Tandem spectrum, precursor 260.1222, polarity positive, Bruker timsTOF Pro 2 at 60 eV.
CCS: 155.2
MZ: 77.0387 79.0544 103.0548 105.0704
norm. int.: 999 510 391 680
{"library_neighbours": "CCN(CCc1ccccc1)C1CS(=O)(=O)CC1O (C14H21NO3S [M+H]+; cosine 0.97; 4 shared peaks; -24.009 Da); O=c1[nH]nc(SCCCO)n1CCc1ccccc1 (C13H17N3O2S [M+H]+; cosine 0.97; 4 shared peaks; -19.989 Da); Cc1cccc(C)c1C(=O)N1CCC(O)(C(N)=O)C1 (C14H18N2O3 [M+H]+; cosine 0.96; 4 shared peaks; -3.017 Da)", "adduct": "[M+H]+", "candidate_formulas": "C14H17N3S (+2.3 ppm), C16H15F2N (-9.0 ppm), C6H16ClF2N7 (+9.8 ppm); 15 CHNOPSFCl formulas within 10 ppm", "formula": "C14H17N3S", "smiles": "C(C=C)n1c(C)nnc1SCc1ccccc1C", "name": "3-methyl-5-{[(2-methylphenyl)methyl]sulfanyl}-4-(prop-2-en-1-yl)-4H-1,2,4-triazole"}
